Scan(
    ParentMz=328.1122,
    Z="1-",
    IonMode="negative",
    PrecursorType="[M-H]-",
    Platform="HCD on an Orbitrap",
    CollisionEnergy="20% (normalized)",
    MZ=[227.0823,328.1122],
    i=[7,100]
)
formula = C17H19N3O2S
smiles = CCCc1nnc(NC(=O)c2oc3cc(C)c(C)cc3c2C)s1
